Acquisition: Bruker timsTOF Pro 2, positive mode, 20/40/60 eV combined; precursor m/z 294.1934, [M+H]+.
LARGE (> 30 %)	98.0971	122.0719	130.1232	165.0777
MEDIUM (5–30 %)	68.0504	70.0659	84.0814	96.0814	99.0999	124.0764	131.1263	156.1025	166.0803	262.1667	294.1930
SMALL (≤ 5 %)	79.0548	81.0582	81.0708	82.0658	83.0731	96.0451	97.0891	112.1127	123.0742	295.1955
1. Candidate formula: C14H23N5O2
2. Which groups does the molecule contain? methoxy, urea, piperidine
3. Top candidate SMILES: C1CC1c1n[nH]c(CNC(=O)N2CCCC(C)(OC)C2)n1
4. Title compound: N-[(3-cyclopropyl-1H-1,2,4-triazol-5-yl)methyl]-3-methoxy-3-methylpiperidine-1-carboxamide
